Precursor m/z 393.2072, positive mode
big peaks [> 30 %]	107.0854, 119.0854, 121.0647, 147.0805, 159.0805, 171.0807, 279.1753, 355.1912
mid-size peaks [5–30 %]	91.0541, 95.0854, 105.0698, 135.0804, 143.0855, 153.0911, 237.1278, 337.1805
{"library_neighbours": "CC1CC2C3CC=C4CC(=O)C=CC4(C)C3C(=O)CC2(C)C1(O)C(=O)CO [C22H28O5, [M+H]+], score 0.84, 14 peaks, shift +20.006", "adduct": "[M+H]+", "formula": "C22H29FO5", "fragments": "355.1912 C19H28FO5+; 279.1753 C17H24FO2+; 171.0807 C12H11O+; 147.0805 C10H11O+; 121.0647 C8H9O+", "class": "Lipids and lipid-like molecules > Steroids and steroid derivatives > Hydroxysteroids", "groups": "ketone, alcohol, steroid-type tetracycle", "smiles": "CC1CC2C3CCC4=CC(=O)C=CC4(C)C3(F)C(O)CC2(C)C1(O)C(=O)CO", "instrument": "Orbitrap ID-X", "collision_energy": "stepped or merged NCE 15/20/60"}
